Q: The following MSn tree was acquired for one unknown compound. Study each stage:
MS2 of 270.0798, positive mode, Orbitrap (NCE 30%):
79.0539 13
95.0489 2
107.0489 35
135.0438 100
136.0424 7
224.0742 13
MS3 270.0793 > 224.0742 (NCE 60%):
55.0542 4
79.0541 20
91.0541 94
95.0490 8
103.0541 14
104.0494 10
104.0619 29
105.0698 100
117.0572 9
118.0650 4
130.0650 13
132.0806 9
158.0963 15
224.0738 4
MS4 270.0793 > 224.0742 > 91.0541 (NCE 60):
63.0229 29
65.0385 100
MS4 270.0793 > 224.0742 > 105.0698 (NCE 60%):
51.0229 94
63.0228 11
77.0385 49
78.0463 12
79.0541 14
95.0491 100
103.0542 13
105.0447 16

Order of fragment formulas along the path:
C12H16NO4S+ -(CH2O2)-> C11H14NO2S+ -(C4H7NO2S)-> C7H7+
The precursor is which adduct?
[M+H]+
Elemental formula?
C12H15NO4S
What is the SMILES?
O=C(O)C(c1ccccc1)N1CCS(=O)(=O)CC1
